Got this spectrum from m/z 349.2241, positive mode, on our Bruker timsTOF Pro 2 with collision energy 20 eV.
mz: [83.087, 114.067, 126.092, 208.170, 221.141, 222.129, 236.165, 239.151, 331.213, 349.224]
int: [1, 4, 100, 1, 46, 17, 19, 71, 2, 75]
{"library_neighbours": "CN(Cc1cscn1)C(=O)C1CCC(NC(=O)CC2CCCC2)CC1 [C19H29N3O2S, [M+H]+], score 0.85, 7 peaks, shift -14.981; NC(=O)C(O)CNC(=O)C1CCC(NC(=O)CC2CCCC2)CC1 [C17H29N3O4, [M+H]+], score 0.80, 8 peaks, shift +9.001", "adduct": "[M+H]+", "neutral_mass": "348.2161", "candidate_formulas": "C18H28N4O3 (+2.0 ppm), C18H28F4N2 (-5.9 ppm), C16H27F3N4O (+9.0 ppm), C23H28N2O (-9.6 ppm), C14H24N10O (+9.7 ppm); 22 CHNOPSFCl formulas within 10 ppm", "formula": "C18H28N4O3", "fragments": "239.151 C11H19N4O2+; 221.141 C11H17N4O+; 126.092 C7H12NO+", "smiles": "Cc1nc(CNC(=O)C2CCC(NC(=O)CC3CCCC3)CC2)no1", "name": "4-(2-cyclopentylacetamido)-N-[(5-methyl-1,2,4-oxadiazol-3-yl)methyl]cyclohexane-1-carboxamide"}
